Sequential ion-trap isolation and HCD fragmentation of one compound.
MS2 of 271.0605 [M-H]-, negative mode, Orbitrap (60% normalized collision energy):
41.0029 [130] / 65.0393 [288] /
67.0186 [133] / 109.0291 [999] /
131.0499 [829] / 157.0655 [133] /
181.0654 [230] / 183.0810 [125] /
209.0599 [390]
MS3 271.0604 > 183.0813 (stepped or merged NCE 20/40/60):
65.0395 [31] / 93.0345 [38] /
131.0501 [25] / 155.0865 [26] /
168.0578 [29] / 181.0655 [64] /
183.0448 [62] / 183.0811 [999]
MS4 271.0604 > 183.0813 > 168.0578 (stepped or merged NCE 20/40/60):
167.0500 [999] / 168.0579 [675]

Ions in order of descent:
C15H11O5- -(C2O4)-> C13H11O- -(CH3)-> C12H8O-
formula	C15H12O5
smiles	Cc1cc(O)c2c(c1)C(=O)OC2c1c(O)cccc1O
